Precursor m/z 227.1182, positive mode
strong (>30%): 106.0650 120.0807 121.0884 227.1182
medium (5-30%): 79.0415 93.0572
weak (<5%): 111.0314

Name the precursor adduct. [M+H]+. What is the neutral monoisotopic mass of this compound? 226.1106. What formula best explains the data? C14H14N2O. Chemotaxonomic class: Carbonyl compounds. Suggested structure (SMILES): CC(C)(C(=O)c1cccnc1)c1cccnc1. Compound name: metyrapone. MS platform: Orbitrap ID-X. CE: NCE 20/30/45/60 merged.
